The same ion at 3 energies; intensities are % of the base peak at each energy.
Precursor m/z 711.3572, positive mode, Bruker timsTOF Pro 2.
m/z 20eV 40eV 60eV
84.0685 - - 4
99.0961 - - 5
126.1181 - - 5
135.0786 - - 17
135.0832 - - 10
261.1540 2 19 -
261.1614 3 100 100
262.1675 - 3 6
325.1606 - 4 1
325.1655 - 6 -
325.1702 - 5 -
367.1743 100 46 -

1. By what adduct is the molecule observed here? [2M+Na]+
2. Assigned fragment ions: 367.1743 C18H24N4NaO3+; 135.0786 C7H12NaO+
3. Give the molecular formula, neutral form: C18H24N4O3
4. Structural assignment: Cc1cccc(OC(C)C(=O)N2CCN(Cc3noc(C)n3)CC2)c1
